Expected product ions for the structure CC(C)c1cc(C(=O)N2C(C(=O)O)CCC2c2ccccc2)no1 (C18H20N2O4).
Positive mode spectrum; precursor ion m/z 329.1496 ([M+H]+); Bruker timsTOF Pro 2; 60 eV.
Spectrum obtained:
- above 30% of base peak: 127.0547 128.0625 129.0699 138.0554
- 5-30%: 91.0545 115.0546 117.0703 144.0812
Collision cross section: 174.6
